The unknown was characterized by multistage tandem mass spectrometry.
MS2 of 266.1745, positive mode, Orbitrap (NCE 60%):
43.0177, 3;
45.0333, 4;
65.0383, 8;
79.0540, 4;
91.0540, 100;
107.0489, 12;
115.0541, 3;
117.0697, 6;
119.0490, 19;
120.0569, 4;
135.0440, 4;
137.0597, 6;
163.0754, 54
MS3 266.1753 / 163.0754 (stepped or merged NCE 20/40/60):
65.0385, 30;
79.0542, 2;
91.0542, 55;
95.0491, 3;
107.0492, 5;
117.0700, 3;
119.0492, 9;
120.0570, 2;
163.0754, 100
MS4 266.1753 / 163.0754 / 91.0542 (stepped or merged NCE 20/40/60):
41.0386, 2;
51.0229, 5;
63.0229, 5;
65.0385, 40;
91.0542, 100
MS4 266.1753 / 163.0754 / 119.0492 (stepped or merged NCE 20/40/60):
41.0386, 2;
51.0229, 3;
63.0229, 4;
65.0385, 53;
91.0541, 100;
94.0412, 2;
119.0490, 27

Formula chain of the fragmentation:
C15H24NO3+, minus C5H13NO gives C10H11O2+, minus C3H4O2 gives C7H7+
C15H24NO3+, minus C5H13NO gives C10H11O2+, minus C2H4O gives C8H7O+
adduct	[M+H]+
formula	C15H23NO3
smiles	CC(C)C(O)CNC(C)c1ccc2c(c1)OCCO2
